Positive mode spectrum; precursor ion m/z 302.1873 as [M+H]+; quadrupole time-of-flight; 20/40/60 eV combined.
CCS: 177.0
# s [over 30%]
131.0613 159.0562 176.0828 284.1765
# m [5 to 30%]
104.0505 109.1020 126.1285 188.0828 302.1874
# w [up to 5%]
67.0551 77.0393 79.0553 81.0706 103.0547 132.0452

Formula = C17H23N3O2
Rdbe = 8
Groups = amide, alcohol, benzene ring, pyrazole
Smiles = O=C(Cc1ccc2[nH]ncc2c1)NCCC1CCCCC1O
